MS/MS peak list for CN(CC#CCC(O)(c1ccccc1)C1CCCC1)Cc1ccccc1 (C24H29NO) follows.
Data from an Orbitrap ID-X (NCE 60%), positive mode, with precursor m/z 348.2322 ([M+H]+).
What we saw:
[44.0493/6[C2H6N+]  65.0382/2[C5H5+]  69.0695/2[C5H9+]  79.0539/3[C6H7+]  91.0538/100[C7H7+]  107.0487/3[C7H7O+]  120.0803/2[C8H10N+]  129.0695/6[C10H9+]]
